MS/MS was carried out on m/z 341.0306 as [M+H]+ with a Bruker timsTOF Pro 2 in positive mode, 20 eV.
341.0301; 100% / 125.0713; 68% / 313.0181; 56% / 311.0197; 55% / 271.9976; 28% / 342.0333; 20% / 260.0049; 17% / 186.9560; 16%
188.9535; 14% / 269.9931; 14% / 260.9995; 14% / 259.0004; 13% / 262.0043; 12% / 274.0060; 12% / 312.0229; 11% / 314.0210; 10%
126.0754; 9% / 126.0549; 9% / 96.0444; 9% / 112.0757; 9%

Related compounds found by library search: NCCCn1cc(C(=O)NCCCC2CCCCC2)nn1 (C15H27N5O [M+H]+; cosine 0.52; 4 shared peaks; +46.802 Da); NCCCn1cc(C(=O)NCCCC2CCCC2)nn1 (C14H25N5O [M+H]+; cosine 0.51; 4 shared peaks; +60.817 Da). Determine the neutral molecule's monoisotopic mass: 340.0223. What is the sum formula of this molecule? C14H14BrFN2O2. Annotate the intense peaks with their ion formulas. 311.0197 C13H13BrFN2O+; 269.9931 C11H10BrFNO+; 259.0004 C10H11BrFNO+; 186.9560 C7H5BrF+; 126.0549 C6H8NO2+; 125.0713 C6H9N2O+; 96.0444 C5H6NO+. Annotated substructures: tertiary amine, benzene ring, morpholine, aryl fluoride, aryl bromide. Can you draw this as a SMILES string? Fc1ccc(C2CN(Cc3ccon3)CCO2)cc1Br.
